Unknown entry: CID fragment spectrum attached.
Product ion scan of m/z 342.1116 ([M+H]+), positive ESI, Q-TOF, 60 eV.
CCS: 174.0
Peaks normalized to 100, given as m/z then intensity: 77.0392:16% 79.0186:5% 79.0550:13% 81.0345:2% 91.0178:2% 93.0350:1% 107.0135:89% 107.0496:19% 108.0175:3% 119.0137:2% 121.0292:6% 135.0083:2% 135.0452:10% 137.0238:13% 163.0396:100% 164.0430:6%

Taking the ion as [M+H]+, the neutral mass is 342.1116 - 1.0073 = 341.1043 Da.
Mass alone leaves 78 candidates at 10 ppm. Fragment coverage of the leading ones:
C14H19N3O5S -0.6 ppm, 100%
C12H13F2N7O3 -1.4 ppm, 100%
C15H12FN7O2 +2.0 ppm, 100%
C14H19N3O5S and C12H13F2N7O3 tie on the fragments. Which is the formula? C14H19N3O5S (-0.6 ppm, RDBE 7).
Product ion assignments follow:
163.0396 C9H7O3+, loss of C5H13N3O2S
137.0238 C7H5O3+, loss of C7H15N3O2S
135.0452 C8H7O2+, loss of C6H13N3O3S
121.0292 C7H5O2+, loss of C7H15N3O3S
107.0496 C7H7O+, loss of C7H13N3O4S
107.0135 C6H3O2+, loss of C8H17N3O3S
79.0550 C6H7+, loss of C8H13N3O5S
79.0186 C5H3O+, loss of C9H17N3O4S
77.0392 C6H5+, loss of C8H15N3O5S; phenyl
Each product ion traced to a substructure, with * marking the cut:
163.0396 *C(=O)c1cccc2c1OCCO2
135.0452 *c1cccc2c1OCCO2
Result: 4-(2,3-dihydro-1,4-benzodioxine-5-carbonyl)-N-methylpiperazine-1-sulfonamide | C14H19N3O5S | CNS(=O)(=O)N1CCN(C(=O)c2cccc3c2OCCO3)CC1
Exact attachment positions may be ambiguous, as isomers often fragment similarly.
